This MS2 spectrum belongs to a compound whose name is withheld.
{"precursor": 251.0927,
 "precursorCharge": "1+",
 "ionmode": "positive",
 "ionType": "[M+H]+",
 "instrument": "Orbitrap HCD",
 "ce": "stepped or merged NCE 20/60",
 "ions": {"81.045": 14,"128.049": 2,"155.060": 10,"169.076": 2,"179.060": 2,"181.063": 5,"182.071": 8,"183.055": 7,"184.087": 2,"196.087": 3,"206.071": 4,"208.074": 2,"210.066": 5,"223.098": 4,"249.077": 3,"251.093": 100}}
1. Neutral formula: C14H10N4O
2. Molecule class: Organoheterocyclic compounds > Pyridines and derivatives > Bipyridines and oligopyridines
3. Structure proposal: c1cn2cc(-c3cc(C#N)c(=O)[nH]c3C)ccc2n1
4. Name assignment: Olprinone
